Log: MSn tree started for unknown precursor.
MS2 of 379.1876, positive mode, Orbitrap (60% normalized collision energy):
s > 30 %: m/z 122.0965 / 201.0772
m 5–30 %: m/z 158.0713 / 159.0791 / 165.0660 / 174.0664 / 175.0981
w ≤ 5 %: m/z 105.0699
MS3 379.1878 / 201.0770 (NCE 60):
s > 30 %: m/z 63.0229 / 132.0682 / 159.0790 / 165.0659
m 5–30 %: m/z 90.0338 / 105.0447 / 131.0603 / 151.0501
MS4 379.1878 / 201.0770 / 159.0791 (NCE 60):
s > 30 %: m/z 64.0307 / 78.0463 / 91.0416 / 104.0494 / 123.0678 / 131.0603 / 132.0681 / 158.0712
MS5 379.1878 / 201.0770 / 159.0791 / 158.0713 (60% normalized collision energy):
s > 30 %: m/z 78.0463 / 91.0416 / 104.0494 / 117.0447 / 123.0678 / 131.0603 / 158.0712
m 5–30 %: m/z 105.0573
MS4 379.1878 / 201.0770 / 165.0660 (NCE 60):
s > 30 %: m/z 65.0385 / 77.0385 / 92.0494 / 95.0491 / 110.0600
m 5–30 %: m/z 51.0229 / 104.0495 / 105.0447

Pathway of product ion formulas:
C20H23N6O2+, minus C10H14N2O gives C10H9N4O+, minus CNO gives C9H9N3+, minus H gives C9H8N3+
Q: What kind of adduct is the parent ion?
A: [M+H]+
Q: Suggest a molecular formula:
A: C20H22N6O2
Q: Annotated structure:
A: Cc1cccc(C)c1NC(=O)CNC(=O)NCc1ccnc(-n2ccnc2)c1
